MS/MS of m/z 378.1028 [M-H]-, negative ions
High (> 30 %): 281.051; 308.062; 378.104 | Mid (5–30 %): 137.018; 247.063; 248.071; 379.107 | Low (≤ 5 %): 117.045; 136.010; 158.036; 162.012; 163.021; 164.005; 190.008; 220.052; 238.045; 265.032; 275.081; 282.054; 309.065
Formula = C19H17N5O2S
Groups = amide, benzene ring, pyridine, thiazole
Smiles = CCCC(=O)Nc1nc2ccc(NC(=O)c3ccnc4[nH]ccc34)cc2s1
Instrument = Bruker timsTOF Pro 2
Collision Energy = stepped 20/40/60 eV
Ccs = 199.9
